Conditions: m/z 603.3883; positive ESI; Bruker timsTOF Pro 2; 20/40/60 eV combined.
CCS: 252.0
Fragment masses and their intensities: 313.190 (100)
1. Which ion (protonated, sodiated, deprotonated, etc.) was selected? [2M+Na]+
2. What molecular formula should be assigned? C17H26N2O2
